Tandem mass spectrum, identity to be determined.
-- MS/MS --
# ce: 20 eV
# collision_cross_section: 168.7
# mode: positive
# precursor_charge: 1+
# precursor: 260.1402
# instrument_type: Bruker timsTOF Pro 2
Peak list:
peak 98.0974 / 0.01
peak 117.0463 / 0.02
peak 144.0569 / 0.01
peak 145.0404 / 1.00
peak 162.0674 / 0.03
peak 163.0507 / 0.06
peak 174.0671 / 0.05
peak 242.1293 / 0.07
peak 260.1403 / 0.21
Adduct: [M+H]+
Neutral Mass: 259.1321
Precursor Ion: C14H18N3O2+
Neutral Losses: H2O (water) to 242.1293
Formula: C14H17N3O2
Groups: amide; alcohol; pyridine
Name: N-(2-cyclobutyl-2-hydroxyethyl)-1H-pyrrolo[2,3-b]pyridine-2-carboxamide
Smiles: O=C(NCC(O)C1CCC1)c1cc2cccnc2[nH]1
